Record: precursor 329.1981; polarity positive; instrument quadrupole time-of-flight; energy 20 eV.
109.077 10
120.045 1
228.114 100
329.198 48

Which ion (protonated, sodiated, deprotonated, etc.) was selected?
[M+H]+
Determine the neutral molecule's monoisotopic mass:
328.1899
Which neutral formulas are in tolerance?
C13H27F3N4S (-0.1 ppm), C18H24N4O2 (+2.7 ppm), C15H30F2O3S (+7.5 ppm); 29 CHNOPSFCl formulas within 10 ppm
Molecular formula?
C18H24N4O2
Exercise: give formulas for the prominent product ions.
228.114 C13H14N3O+, 109.077 C6H9N2+
Assigned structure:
Cc1c(CNc2ccc(C(=O)N3CCC(O)CC3)cc2)cnn1C
